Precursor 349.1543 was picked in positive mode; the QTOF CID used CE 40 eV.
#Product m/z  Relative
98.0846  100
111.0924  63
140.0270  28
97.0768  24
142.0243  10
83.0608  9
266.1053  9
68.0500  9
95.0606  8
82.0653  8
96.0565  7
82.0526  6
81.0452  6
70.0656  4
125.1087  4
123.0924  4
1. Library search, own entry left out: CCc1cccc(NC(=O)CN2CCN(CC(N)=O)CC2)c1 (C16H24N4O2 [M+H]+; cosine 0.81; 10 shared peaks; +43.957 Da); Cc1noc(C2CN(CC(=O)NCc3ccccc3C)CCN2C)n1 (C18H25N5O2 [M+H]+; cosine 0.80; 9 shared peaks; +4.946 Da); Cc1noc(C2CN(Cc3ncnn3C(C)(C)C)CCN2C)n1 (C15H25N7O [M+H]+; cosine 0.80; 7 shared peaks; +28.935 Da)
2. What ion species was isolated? [M+H]+
3. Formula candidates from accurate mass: C16H21ClN6O (+1.4 ppm), C14H25F4O3P (-2.1 ppm), C11H18F6N6 (-7.7 ppm); 66 CHNOPSFCl formulas within 10 ppm
4. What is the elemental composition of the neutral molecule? C16H21ClN6O
5. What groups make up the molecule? amide; tertiary amine; benzene ring; piperazine; aryl chloride
6. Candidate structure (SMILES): Cn1nncc1CN1CCN(CC(=O)Nc2ccccc2Cl)CC1
